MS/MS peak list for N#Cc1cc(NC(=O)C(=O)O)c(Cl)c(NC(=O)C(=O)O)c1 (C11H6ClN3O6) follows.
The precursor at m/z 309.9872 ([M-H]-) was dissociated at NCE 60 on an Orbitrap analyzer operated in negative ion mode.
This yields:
LARGE (above 30% of base peak) at m/z 130.041	166.017.
MEDIUM (5-30%) at m/z 129.033.
SMALL (below 5%) at m/z 89.014	103.030.
